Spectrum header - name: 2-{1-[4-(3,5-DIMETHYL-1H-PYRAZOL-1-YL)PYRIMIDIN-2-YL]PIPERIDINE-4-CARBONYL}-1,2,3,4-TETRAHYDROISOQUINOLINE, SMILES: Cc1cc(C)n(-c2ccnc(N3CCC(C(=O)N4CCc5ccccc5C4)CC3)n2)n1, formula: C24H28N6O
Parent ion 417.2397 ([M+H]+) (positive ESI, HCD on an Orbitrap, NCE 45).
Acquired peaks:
m/z 256.155(100), 284.151(79), 202.108(70), 134.096(19), 228.124(4), 155.049(3), 254.140(3), 266.141(3), 417.241(3).
